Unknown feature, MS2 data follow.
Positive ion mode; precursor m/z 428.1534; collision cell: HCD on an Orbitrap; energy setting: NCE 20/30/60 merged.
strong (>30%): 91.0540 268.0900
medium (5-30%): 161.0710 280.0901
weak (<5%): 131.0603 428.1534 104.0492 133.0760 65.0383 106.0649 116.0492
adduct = [M+H]+
formula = C24H21N5OS
groups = nitrile; thioether; benzene ring; pyridine
smiles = Cc1[nH]c(=O)c(C#N)c(C)c1CSc1nnc(-c2ccccc2)n1Cc1ccccc1
